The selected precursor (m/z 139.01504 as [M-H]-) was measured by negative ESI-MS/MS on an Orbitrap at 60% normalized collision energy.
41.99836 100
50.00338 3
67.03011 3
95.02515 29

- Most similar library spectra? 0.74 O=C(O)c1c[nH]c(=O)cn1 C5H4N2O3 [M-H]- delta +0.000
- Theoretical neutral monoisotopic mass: 140.0222
- Formula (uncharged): C5H4N2O3
- Give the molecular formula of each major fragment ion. 95.02515 C4H3N2O-; 41.99836 CNO-
- Losses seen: CO2 (carbon dioxide) to 95.02515
- Anyone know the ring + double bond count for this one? 5
- Enter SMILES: O=C(O)c1cn[nH]c(=O)c1
